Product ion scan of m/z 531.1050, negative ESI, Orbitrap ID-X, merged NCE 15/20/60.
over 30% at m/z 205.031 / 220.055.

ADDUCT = [M+Cl]-
FORMULA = C23H24N6O3S2
GROUPS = ketone, methoxy, thioether, benzene ring
SMILES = COc1ccc(-c2nnc(SCC(=O)CSc3nnc(-c4ccc(OC)cc4)n3C)n2C)cc1
